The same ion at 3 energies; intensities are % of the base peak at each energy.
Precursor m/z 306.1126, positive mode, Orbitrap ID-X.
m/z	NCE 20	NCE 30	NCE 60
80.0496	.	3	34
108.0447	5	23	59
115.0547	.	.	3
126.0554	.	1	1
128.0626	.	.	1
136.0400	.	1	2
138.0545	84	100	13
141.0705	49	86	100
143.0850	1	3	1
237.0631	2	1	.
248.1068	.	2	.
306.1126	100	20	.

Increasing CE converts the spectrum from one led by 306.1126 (C19H16NO3+) to one led by 141.0705 (C11H9+).
{"adduct": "[M+H]+", "fragments": "141.0705 C11H9+; 138.0545 C7H8NO2+; 108.0447 C6H6NO+; 80.0496 C5H6N+", "formula": "C19H15NO3", "smiles": "O=C(Cc1ccc2ccccc2c1)Nc1ccc2c(c1)OCO2"}
